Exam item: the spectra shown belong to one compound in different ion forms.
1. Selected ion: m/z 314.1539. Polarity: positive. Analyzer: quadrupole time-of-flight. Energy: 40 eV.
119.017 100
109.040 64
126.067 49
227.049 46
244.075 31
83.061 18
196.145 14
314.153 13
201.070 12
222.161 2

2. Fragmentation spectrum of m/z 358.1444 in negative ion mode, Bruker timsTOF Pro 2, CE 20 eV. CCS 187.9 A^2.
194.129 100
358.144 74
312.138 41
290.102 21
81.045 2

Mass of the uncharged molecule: 313.1466 from 314.1539 as [M+H]+, 313.1462 from 358.1444 as [M+HCOO]-.
Which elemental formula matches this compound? C14H23N3O3S. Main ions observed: from the [M+H]+ precursor, 244.075 C9H14N3O3S+, 227.049 C9H11N2O3S+, 126.067 C5H8N3O+, 119.017 C4H7O2S+, 109.040 C5H5N2O+. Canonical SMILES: Cc1c(C(=O)NCC(C)(C)C)cnn1C1CCS(=O)(=O)C1. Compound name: N-(2,2-dimethylpropyl)-1-(1,1-dioxo-1lambda6-thiolan-3-yl)-5-methyl-1H-pyrazole-4-carboxamide.
